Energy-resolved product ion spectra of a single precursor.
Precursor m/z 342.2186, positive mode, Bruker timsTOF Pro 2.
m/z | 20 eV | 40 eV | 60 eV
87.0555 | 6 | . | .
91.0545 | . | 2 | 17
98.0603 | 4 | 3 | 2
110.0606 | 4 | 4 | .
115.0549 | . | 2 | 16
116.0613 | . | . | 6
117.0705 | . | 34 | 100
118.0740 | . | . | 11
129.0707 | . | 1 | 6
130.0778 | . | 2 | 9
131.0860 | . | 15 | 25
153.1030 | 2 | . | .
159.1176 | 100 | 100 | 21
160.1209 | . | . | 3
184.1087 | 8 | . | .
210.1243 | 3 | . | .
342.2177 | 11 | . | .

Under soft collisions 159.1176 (C12H15+) leads; under hard collisions 117.0705 (C9H9+) leads.
ADDUCT	[M+H]+
FRAGMENTS	159.1176 C12H15+, 131.0860 C10H11+, 117.0705 C9H9+, 115.0549 C9H7+, 91.0545 C7H7+
FORMULA	C20H27N3O2
SMILES	Cc1noc(C)c1CN(C)C(=O)NC(C)c1ccc2c(c1)CCCC2
